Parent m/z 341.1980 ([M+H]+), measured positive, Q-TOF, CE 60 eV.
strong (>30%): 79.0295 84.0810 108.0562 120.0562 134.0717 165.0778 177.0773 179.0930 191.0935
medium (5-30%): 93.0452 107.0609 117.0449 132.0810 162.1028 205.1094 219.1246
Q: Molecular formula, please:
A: C19H24N4O2
Q: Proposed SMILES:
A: CNC(=O)c1ccc(N2CCC(Oc3cc(C)ccc3C)CC2)nn1
